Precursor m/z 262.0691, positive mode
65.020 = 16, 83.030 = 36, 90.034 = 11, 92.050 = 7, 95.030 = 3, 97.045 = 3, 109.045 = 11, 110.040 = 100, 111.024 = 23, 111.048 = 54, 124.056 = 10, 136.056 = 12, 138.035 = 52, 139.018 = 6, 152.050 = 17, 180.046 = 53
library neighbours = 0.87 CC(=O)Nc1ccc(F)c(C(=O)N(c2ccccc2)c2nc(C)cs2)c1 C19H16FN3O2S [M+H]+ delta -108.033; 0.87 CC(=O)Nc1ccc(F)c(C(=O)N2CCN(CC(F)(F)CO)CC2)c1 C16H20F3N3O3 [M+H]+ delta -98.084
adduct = [M+H]+
formula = C11H10F3NO3
fragments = 180.046 C9H7FNO2+, 138.035 C7H5FNO+, 111.048 C6H6FN+, 111.024 C6H4FO+, 110.040 C6H5FN+
diagnostic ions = 109.045 = fluorobenzyl
groups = ester; amide; benzene ring; aryl fluoride
smiles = CC(=O)Nc1ccc(F)c(C(=O)OCC(F)F)c1
name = 2,2-difluoroethyl 5-acetamido-2-fluorobenzoate
instrument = Bruker timsTOF Pro 2
collision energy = 40 eV
ccs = 158.9
